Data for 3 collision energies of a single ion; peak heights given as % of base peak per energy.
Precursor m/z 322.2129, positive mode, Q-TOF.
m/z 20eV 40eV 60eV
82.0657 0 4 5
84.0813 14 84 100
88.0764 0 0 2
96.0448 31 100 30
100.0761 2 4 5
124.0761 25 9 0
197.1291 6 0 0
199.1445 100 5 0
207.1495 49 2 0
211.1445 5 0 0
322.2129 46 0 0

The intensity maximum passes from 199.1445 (C10H19N2O2+) at low energy to 84.0813 (C5H10N+) at high energy.
adduct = [M+H]+
fragments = 207.1495 C12H19N2O+, 199.1445 C10H19N2O2+, 124.0761 C7H10NO+, 96.0448 C5H6NO+, 84.0813 C5H10N+
formula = C17H27N3O3
smiles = CCc1noc(C)c1CN1CCCCC1C(=O)N1CCOCC1
name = 4-{1-[(3-ethyl-5-methyl-1,2-oxazol-4-yl)methyl]piperidine-2-carbonyl}morpholine
